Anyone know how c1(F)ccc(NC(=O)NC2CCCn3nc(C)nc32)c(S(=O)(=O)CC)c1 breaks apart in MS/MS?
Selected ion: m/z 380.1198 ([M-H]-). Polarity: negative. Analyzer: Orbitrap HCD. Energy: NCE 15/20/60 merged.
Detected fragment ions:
{110.041,66; 174.002,41; 202.033,100; 380.119,9}
